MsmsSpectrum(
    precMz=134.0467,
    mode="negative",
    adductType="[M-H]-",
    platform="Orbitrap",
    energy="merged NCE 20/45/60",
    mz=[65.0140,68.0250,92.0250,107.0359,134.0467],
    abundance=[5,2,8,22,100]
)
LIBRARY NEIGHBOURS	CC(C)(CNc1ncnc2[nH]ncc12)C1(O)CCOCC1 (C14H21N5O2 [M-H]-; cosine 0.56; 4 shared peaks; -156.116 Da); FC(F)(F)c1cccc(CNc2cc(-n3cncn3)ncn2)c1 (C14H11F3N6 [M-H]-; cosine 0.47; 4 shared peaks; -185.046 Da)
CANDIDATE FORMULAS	C5H5N5 (-3.8 ppm)
FORMULA	C5H5N5
CLASS	Imidazopyrimidines / Purines and purine derivatives
NP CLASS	Alkaloids / Pseudoalkaloids
SMILES	Nc1ncnc2nc[nH]c12
NAME	adenine
